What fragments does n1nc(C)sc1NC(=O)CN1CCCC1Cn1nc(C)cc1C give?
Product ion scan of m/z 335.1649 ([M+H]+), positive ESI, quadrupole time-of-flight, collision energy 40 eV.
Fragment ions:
above 30% of base peak	96.0813 [C6H10N+]	124.0764 [C7H10NO+]
5-30%	84.0811 [C5H10N+]	128.0281 [C4H6N3S+]	192.1500 [C11H18N3+]	239.0971 [C10H15N4OS+]
below 5%	69.0701 [C5H9+]	109.0766 [C6H9N2+]	112.0763 [C6H10NO+]	140.0279 [C5H6N3S+]	209.0863 [C9H13N4S+]	211.1022 [C9H15N4S+]
CCS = 179.4
